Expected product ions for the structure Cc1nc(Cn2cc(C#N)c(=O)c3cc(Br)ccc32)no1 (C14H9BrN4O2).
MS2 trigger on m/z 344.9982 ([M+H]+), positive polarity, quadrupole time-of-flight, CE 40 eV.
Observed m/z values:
97.040   100
247.958   31
248.966   42
260.966   48
275.977   33
303.972   22
344.999   69
